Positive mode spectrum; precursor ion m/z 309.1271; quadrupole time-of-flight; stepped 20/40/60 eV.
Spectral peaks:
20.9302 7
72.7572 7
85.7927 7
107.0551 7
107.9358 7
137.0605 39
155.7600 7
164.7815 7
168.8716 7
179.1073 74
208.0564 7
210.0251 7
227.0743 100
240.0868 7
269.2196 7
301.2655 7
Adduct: [M+H]+
MONOISOTOPIC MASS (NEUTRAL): 308.1195
Formula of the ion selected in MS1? C15H21N2O3S+
Annotate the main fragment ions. 227.0743 C11H15O3S+; 208.0564 C11H12O2S+
State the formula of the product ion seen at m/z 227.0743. C11H15O3S+
Anyone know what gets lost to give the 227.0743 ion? C4H6N2
Formula: C15H20N2O3S
Total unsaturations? 7
Functional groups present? benzene ring; pyrazole
Identify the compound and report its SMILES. CCCOc1cc(C)c(S(=O)(=O)n2ccc(C)n2)cc1C
